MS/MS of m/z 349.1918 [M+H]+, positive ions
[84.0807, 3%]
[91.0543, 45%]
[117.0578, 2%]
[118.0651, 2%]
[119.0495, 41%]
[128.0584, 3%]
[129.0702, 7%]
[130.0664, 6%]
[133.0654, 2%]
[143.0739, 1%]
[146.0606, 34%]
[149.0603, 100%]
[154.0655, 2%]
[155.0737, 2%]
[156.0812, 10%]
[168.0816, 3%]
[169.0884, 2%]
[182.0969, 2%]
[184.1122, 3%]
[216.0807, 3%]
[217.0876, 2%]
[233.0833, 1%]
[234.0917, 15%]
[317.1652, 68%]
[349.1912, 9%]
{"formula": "C22H24N2O2", "precursor_ion": "C22H25N2O2+", "fragments": "317.1652 C21H21N2O+, 149.0603 C9H9O2+, 146.0606 C9H8NO+, 119.0495 C8H7O+, 91.0543 C7H7+", "diagnostic_ions": "91.0543 = benzyl/tropylium, 84.0807 = tetrahydropyridinium (piperidine type)", "smiles": "COCc1ccccc1C(=O)N1CCC(c2cc3ccccc3[nH]2)CC1", "instrument": "Bruker timsTOF Pro 2", "collision_energy": "20/40/60 eV combined", "ccs": "184.3"}
